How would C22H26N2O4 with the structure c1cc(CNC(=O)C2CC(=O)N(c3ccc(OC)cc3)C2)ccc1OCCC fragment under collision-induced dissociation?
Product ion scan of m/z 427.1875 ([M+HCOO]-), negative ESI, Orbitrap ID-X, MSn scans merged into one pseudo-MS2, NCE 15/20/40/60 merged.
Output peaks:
{41.9984, 103} (CNO-); {44.9977, 612}; {55.0188, 72} (C3H3O-); {90.0349, 27} (C6H4N-); {93.0346, 45} (C6H5O-); {97.0168, 76} (C4H3NO2-); {118.0299, 189} (C7H4NO-); {120.0455, 175} (C7H6NO-); {203.0586, 35} (C11H9NO3-); {218.1184, 138} (C13H16NO2-); {246.1133, 999} (C14H16NO3-); {381.1816, 64} (C22H25N2O4-)
